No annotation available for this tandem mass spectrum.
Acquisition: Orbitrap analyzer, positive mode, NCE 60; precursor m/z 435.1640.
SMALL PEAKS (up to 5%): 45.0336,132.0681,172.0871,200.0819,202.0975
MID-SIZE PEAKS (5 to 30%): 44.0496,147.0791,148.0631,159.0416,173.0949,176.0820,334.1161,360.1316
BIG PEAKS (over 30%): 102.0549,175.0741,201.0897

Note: [M+H]+ assumed; M = 435.1640 - 1.0073 = 434.1567 Da.
105 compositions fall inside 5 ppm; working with C21H21F3N4O3 (+0.3 ppm; RDBE 12).
Fragments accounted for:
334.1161 C17H15F3N3O+, loss of C4H7NO2
175.0741 C9H9N3O+, loss of C12H13F3NO2
173.0949 C10H11N3+, loss of C11H11F3NO3
159.0416 C8H6F3+, loss of C13H16N4O3
147.0791 C8H9N3+, loss of C13H13F3NO3
102.0549 C4H8NO2+, loss of C17H14F3N3O
44.0496 C2H6N+, loss of C19H16F3N3O3
Assigned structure Cc1nc2ccc(NCc3cccc(C(F)(F)F)c3)cc2n(CCNC(=O)CO)c1=O; molecular formula C21H21F3N4O3.
